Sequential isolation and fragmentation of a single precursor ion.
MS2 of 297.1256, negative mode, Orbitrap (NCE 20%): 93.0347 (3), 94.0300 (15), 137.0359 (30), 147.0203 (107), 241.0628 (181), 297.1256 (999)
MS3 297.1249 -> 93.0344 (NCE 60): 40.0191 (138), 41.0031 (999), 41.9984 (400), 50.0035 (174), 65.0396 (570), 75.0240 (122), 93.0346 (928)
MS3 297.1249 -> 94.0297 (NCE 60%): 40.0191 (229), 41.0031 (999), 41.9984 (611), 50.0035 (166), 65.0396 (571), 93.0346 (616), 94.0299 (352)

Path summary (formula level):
C17H17N2O3- -(C11H12N2O2)-> C6H5O-
C17H17N2O3- -(C12H13NO2)-> C5H4NO-
- Precursor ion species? [M-H]-
- Neutral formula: C17H18N2O3
- Connectivity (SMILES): CC1(C)CC(NC(=O)c2cc[nH]c(=O)c2)c2ccccc2O1
